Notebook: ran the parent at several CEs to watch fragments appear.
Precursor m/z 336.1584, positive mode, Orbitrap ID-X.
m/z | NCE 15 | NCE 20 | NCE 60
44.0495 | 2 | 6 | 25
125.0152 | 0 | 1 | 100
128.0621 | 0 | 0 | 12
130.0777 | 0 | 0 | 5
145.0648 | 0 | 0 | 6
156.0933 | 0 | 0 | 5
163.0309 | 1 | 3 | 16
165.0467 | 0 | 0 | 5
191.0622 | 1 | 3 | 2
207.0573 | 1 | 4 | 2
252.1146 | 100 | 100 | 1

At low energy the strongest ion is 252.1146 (C14H19ClNO+), but at high energy 125.0152 (C7H6Cl+) outgrows it.
adduct	[M+H]+
formula	C16H22ClN5O
smiles	CC(NCC1(c2ccc(Cl)cc2)CCOCC1)c1nnnn1C
